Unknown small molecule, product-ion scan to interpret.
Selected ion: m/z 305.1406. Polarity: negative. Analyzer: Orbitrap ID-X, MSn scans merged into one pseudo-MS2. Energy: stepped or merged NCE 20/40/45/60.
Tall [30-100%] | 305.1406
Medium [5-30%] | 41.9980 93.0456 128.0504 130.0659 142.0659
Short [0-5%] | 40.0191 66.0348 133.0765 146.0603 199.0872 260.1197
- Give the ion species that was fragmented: [M-H]-
- Give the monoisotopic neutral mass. 306.1481
- Note: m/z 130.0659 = C9H8N-
- From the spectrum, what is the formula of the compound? C18H18N4O
- Inferred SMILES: O=C(Cc1c[nH]c2ccccc12)NC1CN(c2ccccn2)C1
